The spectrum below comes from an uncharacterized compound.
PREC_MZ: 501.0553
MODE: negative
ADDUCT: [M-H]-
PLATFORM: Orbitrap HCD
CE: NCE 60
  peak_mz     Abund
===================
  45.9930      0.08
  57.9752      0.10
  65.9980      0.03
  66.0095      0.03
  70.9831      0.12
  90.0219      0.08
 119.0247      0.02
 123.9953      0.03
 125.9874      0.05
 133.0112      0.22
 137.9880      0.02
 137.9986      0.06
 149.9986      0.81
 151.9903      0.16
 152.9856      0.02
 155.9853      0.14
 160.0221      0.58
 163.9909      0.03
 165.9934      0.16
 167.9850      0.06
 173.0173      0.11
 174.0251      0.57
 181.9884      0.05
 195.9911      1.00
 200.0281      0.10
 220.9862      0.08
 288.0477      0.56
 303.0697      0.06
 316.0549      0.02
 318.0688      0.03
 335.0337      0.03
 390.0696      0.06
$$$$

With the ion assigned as [M-H]-, the free molecule has mass 501.0553 + 1.0073 = 502.0626.
298 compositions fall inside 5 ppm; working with C24H15ClN6O3S (+2.2 ppm; RDBE 20).
Assign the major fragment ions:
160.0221 C9H6NS-, loss of C15H8ClN5O3
155.9853 C6H3ClNO2-, loss of C18H11N5OS
123.9953 C6H3ClN-, loss of C18H11N5O3S
45.9930 NO2-, loss of C24H14ClN5OS
Structural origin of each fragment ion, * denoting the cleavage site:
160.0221 *c1nc(-c2ccccc2)cs1
155.9853 *c1ccc(Cl)c([N+](=O)[O-])c1
Taken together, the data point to O=c1c(N=Nc2ccc(Cl)c([N+](=O)[O-])c2)c(-c2ccccc2)[nH]n1-c1nc(-c2ccccc2)cs1 (C24H15ClN6O3S).
